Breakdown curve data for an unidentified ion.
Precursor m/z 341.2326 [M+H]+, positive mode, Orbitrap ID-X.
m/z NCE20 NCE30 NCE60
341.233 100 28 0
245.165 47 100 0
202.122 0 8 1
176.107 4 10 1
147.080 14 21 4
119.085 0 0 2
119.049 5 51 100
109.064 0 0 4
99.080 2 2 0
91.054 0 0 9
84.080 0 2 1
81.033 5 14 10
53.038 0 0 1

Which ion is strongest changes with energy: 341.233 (C20H29N4O+) at the low end, 119.049 (C8H7O+) at the high end.
{"fragments": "245.165 C15H21N2O+; 176.107 C11H14NO+; 147.080 C10H11O+; 119.049 C8H7O+; 81.033 C5H5O+", "formula": "C20H28N4O", "smiles": "c1(C)ccccc1C(=O)N1CCCN(CCn2nc(C)cc2C)CC1"}
